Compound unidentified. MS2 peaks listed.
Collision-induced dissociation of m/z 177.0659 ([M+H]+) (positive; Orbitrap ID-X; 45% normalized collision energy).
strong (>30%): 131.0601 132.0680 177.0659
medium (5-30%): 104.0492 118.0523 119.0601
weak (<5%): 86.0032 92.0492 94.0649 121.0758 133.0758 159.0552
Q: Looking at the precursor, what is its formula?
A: C9H9N2O2+
Q: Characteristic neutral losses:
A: CH2O2 (formic acid (or H2O + CO)) to 131.0601
Q: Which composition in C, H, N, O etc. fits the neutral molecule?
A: C9H8N2O2
Q: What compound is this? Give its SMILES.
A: O=C(O)Cn1cnc2ccccc21
